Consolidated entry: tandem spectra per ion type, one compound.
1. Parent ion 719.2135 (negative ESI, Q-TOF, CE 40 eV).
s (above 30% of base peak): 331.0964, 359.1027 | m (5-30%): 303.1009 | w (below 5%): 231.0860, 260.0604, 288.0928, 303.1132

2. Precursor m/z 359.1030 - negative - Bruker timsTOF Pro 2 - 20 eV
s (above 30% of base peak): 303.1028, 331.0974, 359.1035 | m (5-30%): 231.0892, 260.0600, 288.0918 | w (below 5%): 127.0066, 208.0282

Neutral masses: 360.1104 from 719.2135 as [2M-H]-, 360.1103 from 359.1030 as [M-H]-.
FORMULA: C16H17ClN6O2
FRAGMENTS: from the [2M-H]- precursor, 359.1027 C16H16ClN6O2-; 303.1132 C14H16ClN6-
SMILES: O=c1nc(C2CCCCN2Cc2cc(=O)n3cc(Cl)ccc3n2)[nH][nH]1
